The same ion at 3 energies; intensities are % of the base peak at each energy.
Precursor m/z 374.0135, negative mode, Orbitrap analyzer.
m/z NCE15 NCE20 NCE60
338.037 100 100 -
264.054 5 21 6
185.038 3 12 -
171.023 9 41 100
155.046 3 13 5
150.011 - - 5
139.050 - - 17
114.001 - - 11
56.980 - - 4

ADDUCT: [M+Cl]-
FRAGMENTS: 338.037 C14H13ClN3O3S-; 185.038 C7H9N2O2S-
FORMULA: C14H14ClN3O3S
SMILES: Cn1c(SCC(=O)Nc2ccc(Cl)cc2)cc(=O)n(C)c1=O
NAME: N-(4-chlorophenyl)-2-[(1,3-dimethyl-2,6-dioxo-1,2,3,6-tetrahydro-4-pyrimidinyl)sulfanyl]acetamide
